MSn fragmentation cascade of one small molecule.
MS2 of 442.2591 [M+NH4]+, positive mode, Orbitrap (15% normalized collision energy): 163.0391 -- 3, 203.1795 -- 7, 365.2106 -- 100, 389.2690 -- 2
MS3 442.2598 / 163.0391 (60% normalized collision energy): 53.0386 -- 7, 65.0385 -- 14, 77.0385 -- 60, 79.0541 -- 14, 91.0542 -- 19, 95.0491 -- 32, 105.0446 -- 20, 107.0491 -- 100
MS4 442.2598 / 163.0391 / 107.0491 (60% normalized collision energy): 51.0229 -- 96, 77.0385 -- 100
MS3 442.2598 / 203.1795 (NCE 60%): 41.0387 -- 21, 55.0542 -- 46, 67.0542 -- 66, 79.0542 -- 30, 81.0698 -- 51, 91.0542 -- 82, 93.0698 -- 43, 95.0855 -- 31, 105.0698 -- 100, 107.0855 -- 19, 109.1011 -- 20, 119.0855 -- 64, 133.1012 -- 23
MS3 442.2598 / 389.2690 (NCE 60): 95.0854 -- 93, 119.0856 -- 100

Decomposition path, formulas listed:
C26H36NO5+, minus C17H29NO2 gives C9H7O3+, minus C2O2 gives C7H7O+
C26H36NO5+, minus C11H13NO5 gives C15H23+
1. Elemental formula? C26H32O5
2. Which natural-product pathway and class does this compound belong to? Shikimates and Phenylpropanoids > Coumarins
3. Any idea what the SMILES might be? C=C1CCC2C(C)(C)C(OC(C)=O)CCC2(C)C1COc1ccc2ccc(=O)oc2c1
4. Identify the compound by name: Coumarin, 7-((decahydro-6-hydroxy-5,5,8a-trimethyl-2-methylene-1-naphthyl)methoxy)-, acetate
5. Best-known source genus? Ferula
